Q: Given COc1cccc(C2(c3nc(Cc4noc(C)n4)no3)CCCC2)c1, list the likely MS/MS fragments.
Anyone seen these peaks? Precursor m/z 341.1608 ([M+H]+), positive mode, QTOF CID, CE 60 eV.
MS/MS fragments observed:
# strong
121.0656 [C8H9O+]
# medium
91.0550 [C7H7+]; 77.0393 [C6H5+]
# weak
78.0463 [C6H6+]; 106.0421; 134.0734
CCS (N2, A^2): 178.3
